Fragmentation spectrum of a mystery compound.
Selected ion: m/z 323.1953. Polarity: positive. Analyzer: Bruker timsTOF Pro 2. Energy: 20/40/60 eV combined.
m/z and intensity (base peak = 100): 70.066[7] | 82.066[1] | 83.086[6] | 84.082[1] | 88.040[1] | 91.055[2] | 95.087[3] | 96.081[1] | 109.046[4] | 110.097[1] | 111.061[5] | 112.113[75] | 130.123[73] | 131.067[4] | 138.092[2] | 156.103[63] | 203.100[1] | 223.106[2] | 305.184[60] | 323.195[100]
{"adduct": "[M+H]+", "neutral_mass": "322.1868", "fragments": "305.184 C15H24F3N2O+; 156.103 C8H14NO2+; 131.067 C7H9F2+; 130.123 C7H16NO+; 112.113 C7H14N+; 111.061 C7H8F+; 83.086 C6H11+; 70.066 C4H8N+", "formula": "C15H25F3N2O2", "rdbe": "3", "groups": "alcohol, urea, piperidine, trifluoromethyl", "smiles": "CC(O)C1CCN(C(=O)NC(C2CCCC2)C(F)(F)F)CC1"}
